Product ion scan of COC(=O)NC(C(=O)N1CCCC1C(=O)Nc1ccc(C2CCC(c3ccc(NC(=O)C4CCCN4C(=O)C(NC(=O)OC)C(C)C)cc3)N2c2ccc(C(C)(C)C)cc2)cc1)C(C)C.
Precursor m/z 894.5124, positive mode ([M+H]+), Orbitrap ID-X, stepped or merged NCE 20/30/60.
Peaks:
LARGE (> 30 %)	70.0648 [C4H8N+]
MEDIUM (5–30 %)	130.0861 [C6H12NO2+]	255.1340 [C12H19N2O4+]
SMALL (≤ 5 %)	98.0599
